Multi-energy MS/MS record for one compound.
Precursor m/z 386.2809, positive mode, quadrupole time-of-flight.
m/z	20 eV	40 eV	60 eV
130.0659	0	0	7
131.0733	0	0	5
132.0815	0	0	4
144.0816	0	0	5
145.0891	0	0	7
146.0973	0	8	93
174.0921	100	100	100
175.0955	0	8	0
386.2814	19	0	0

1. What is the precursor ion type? [M+H]+
2. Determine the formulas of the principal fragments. 174.0921 C11H12NO+; 146.0973 C10H12N+
3. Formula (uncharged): C23H35N3O2
4. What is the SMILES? CN1C(=O)CCc2cc(CN3CCC(CCCN4CCOCC4)CC3)ccc21
